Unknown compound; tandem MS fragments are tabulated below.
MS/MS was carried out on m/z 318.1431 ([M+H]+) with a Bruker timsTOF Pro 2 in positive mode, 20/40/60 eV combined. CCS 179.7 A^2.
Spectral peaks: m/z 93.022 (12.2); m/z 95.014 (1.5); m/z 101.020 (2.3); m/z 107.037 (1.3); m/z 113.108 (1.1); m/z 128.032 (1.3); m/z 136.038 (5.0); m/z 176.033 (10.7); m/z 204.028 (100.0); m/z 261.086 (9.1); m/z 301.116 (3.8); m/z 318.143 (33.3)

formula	C14H18F3N3O2
smiles	CC1CN(C(=O)c2ccc(OCC(F)(F)F)nc2)CC(C)N1
